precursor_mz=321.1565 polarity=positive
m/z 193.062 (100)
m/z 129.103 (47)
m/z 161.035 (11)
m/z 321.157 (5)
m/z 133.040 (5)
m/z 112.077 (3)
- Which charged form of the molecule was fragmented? [M+H]+
- Exact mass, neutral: 320.1485
- Which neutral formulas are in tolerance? C15H20N4O4 (+2.4 ppm), C10H20F4N4O3 (+6.5 ppm), C17H24ClF3 (-8.2 ppm), C10H18F2N8O2 (-8.9 ppm); 30 CHNOPSFCl formulas within 10 ppm
- What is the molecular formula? C15H20N4O4
- Which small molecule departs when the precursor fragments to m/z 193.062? C6H12N2O
- Present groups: ester; amide; methoxy; urea; pyridine; piperidine
- Structure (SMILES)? COC(=O)Cc1cccc(NC(=O)N2CCCC(C(N)=O)C2)n1
- MS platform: Bruker timsTOF Pro 2
- Collision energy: 20 eV
- CCS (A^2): 174.6
